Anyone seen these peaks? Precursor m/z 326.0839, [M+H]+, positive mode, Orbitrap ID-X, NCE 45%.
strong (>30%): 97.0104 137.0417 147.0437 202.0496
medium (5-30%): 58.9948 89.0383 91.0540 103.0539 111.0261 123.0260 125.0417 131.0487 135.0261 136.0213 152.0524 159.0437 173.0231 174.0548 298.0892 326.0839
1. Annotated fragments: 202.0496 C11H8NO3+; 173.0231 C10H5O3+; 147.0437 C9H7O2+; 137.0417 C8H9S+; 135.0261 C8H7S+; 123.0260 C7H7S+; 103.0539 C8H7+; 97.0104 C5H5S+
2. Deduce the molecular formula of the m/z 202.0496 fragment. C11H8NO3+
3. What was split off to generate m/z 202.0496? C7H8S
4. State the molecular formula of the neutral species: C18H15NO3S
5. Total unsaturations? 12
6. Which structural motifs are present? amide; benzene ring; pyrrolidine; thiophene
7. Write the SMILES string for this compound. C1CC(c2cccs2)CN1C(=O)c1cc(=O)c2ccccc2o1
